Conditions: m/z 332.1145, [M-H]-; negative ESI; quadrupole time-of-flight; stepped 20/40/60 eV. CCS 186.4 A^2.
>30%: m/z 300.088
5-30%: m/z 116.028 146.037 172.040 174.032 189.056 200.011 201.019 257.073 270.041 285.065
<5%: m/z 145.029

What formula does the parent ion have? C17H18NO6-. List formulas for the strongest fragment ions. 300.088 C16H14NO5-; 285.065 C15H11NO5-; 174.032 C10H6O3-. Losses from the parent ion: CH4O (methanol) to 300.088. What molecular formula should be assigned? C17H19NO6. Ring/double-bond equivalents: 9. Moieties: ester; amide; methoxy; benzene ring. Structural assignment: O=c1cc(CC(=O)NC(C)(C)C(=O)OC)c2ccc(OC)cc2o1.
